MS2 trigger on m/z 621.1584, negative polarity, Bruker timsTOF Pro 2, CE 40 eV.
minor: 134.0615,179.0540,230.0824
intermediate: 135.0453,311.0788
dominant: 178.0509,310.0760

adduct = [2M-H]-
formula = C14H17NO5S
fragments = 310.0760 C14H16NO5S-; 178.0509 C9H8NO3-; 135.0453 C8H7O2-
groups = carboxylic acid, amide, sulfone, benzene ring
name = 3-{[(3-methyl-1,1-dioxo-1lambda6-thiolan-3-yl)carbamoyl]methyl}benzoic acid
smiles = CC1(NC(=O)Cc2cccc(C(=O)O)c2)CCS(=O)(=O)C1
